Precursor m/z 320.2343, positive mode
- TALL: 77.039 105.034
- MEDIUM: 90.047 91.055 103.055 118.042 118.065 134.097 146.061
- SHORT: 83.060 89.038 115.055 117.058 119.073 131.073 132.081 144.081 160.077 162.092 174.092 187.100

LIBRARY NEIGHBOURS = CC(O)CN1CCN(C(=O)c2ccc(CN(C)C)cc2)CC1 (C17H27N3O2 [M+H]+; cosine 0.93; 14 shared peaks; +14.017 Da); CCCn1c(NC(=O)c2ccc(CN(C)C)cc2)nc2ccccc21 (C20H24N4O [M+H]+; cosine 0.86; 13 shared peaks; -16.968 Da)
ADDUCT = [M+H]+
CANDIDATE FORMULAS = C15H30FN3O3 (-0.3 ppm), C18H29N3O2 (+3.3 ppm), C15H33N3O2S (-7.3 ppm), C11H26FN9O (+8.1 ppm), C23H29N (-9.3 ppm); 10 CHNOPSFCl formulas within 10 ppm
FORMULA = C18H29N3O2
SMILES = CN(C)Cc1ccc(C(=O)N2CCN(CC(C)(C)O)CC2)cc1
INSTRUMENT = Bruker timsTOF Pro 2
COLLISION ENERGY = 60 eV
